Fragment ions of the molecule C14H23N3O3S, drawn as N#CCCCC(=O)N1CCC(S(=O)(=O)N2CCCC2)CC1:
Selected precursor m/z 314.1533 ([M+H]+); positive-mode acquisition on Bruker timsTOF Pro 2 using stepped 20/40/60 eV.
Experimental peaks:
large [>30%]	84.0812,179.1181
medium [5-30%]	314.1536,148.0431,125.0712,96.0447
small [<5%]	72.0814
Collision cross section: 166.6
